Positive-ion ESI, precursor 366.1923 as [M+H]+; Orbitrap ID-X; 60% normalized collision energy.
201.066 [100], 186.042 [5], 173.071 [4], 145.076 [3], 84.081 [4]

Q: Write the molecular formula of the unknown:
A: C20H23N5O2
Q: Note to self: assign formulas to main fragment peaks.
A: 201.066 C11H9N2O2+; 173.071 C10H9N2O+; 145.076 C9H9N2+; 84.081 C5H10N+
Q: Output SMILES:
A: Cc1[nH]ncc1C1CCN(C(=O)Nc2ccc3ccc(=O)n(C)c3c2)CC1
